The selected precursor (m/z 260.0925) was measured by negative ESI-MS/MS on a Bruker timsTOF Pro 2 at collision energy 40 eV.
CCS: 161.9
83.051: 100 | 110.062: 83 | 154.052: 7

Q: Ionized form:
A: [M-H]-
Q: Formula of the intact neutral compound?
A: C14H15NO4
Q: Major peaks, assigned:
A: 154.052 C7H8NO3-, 110.062 C6H8NO-, 83.051 C5H7O-
Q: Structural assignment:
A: O=C(O)C1CC1C(=O)N1CCOc2ccccc2C1
